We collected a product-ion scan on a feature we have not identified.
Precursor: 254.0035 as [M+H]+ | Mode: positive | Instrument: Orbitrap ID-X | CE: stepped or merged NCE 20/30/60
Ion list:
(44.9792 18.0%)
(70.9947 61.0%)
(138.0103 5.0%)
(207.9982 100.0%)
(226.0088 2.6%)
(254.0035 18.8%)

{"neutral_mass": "252.9964", "precursor_ion": "C11H9ClNO2S+", "fragments": "207.9982 C10H7ClNS+", "neutral_losses": "CH2O2 (formic acid (or H2O + CO)) to 207.9982", "formula": "C11H8ClNO2S", "rdbe": "8", "groups": "carboxylic acid; benzene ring; thiazole; aryl chloride", "smiles": "O=C(O)Cc1csc(-c2cccc(Cl)c2)n1"}
